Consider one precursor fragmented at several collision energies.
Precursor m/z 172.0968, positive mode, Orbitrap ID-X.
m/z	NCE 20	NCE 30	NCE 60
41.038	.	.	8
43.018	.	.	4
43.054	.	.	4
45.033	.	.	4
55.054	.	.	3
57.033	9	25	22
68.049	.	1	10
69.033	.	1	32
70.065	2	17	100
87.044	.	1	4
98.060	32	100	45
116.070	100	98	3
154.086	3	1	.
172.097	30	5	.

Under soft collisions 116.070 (C5H10NO2+) leads; under hard collisions 70.065 (C4H8N+) leads.
adduct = [M+H]+
fragments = 116.070 C5H10NO2+; 98.060 C5H8NO+; 70.065 C4H8N+; 69.033 C4H5O+; 68.049 C4H6N+; 57.033 C3H5O+
formula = C8H13NO3
smiles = CCC(=O)N1CCC(C(=O)O)C1
